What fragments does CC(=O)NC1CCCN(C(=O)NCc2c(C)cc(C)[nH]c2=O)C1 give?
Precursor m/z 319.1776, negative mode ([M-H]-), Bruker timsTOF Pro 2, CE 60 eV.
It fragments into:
**Big peaks, 30-100%** 141.104 [C7H13N2O-]	139.089 [C7H11N2O-]
**Mid-size peaks, 5-30%** 99.094 [C5H11N2-]	122.058
CCS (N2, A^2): 187.0
